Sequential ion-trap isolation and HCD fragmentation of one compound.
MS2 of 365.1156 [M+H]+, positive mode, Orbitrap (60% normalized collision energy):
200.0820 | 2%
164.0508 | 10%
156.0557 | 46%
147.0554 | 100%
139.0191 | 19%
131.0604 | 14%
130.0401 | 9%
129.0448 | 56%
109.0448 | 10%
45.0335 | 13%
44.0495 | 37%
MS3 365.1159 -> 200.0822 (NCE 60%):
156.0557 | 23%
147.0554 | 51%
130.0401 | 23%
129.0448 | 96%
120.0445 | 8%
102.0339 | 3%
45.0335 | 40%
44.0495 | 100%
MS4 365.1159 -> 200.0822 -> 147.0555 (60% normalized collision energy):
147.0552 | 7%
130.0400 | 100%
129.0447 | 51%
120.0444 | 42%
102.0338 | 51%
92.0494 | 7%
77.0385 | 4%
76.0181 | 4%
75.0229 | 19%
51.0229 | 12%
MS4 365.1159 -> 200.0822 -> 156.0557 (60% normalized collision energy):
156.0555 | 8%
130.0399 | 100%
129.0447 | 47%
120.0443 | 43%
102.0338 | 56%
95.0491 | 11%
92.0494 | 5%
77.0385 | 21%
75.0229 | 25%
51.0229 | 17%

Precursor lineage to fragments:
C18H14FN6O2+ -(C7H4FN3O)-> C11H10N3O+ -(C3H3N)-> C8H7N2O+
C18H14FN6O2+ -(C7H4FN3O)-> C11H10N3O+ -(C2H4O)-> C9H6N3+
{"formula": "C18H13FN6O2", "smiles": "O=C(NCCn1nnc2ccc(F)cc2c1=O)c1cnc2ccccc2n1"}
